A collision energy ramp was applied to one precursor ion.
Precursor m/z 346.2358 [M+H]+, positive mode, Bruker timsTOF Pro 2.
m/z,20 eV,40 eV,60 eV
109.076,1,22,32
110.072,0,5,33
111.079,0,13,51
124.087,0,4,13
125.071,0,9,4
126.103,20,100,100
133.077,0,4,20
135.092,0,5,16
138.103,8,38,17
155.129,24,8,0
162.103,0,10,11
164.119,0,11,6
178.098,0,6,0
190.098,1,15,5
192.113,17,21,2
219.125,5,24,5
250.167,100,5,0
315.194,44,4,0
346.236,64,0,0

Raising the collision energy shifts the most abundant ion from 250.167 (C12H20N5O+) to 126.103 (C6H12N3+).
1. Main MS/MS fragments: 315.194 C16H23N6O+; 250.167 C12H20N5O+; 219.125 C11H15N4O+; 192.113 C10H14N3O+; 190.098 C10H12N3O+; 164.119 C9H14N3+; 162.103 C9H12N3+; 155.129 C7H15N4+
2. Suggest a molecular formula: C17H27N7O
3. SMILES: Cc1c(C2C(NCc3nnc(C(C)C)n3C)CC(=O)N2C)cnn1C
